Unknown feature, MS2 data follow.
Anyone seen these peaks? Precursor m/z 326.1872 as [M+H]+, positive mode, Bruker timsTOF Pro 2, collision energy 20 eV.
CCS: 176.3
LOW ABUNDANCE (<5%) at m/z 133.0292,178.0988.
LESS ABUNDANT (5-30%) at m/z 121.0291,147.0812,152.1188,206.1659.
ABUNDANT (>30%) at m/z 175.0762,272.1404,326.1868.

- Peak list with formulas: 272.1404 C15H18N3O2+; 175.0762 C11H11O2+; 152.1188 C8H14N3+; 147.0812 C10H11O+; 121.0291 C7H5O2+
- Peak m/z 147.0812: C10H11O+
- Composition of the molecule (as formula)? C19H23N3O2
- Key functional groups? amide, benzene ring, piperidine, pyrazole
- Structure, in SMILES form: O=C(c1ccccc1OC1CCC1)N1CCCC(c2ccn[nH]2)C1
